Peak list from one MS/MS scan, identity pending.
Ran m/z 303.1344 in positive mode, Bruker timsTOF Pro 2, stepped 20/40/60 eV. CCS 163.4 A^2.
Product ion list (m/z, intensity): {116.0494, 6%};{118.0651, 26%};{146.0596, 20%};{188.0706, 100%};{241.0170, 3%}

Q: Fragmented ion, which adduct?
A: [M+H]+
Q: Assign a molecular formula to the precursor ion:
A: C16H19N2O4+
Q: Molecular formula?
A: C16H18N2O4
Q: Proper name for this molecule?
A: 2-[1-(1-acetyl-2,3-dihydro-1H-indol-5-yl)-N-cyclopropylformamido]acetic acid
Q: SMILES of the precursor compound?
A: CC(=O)N1CCc2cc(C(=O)N(CC(=O)O)C3CC3)ccc21
